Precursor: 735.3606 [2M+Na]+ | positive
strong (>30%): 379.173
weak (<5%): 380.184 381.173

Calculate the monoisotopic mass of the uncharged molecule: 356.1848
Give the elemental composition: C19H24N4O3
Instrument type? Bruker timsTOF Pro 2
Collision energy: 40 eV
CCS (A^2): 258.8
